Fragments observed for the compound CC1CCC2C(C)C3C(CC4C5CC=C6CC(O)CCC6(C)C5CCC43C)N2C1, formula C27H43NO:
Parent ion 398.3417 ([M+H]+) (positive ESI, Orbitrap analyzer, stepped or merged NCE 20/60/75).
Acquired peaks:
56.0491	40
81.0693	36
98.0959	443
126.1271	20
398.3412	999
